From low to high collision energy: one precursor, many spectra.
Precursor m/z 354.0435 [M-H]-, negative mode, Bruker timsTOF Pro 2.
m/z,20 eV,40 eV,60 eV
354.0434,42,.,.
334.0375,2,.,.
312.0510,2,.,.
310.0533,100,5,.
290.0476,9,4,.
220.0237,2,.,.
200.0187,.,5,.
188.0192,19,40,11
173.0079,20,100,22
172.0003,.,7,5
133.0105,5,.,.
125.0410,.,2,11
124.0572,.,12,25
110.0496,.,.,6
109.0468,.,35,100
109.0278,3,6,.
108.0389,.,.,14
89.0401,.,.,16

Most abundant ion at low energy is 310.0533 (C12H12F4NO2S-); at high energy it is 109.0468 (C4H7F2O-).
Elemental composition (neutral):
C13H13F4NO4S
Which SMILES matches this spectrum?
Cc1cc(F)cc(S(=O)(=O)N2CC(C(=O)O)C(C(F)(F)F)C2)c1
